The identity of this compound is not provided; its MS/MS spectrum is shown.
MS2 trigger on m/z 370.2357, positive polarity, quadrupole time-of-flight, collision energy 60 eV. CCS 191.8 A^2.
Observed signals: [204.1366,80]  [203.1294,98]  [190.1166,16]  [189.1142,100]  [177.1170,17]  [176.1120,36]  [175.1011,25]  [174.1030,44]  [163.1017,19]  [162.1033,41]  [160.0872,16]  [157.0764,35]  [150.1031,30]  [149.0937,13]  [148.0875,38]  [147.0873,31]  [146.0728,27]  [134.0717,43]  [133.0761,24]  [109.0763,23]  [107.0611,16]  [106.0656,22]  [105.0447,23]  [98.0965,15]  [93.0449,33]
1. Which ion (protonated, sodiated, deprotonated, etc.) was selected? [M+H]+
2. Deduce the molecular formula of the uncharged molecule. C19H27N7O
3. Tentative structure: Cc1nc(C(=O)N2CCn3nccc3C2)nc(N2CCC(N(C)C)C2)c1C
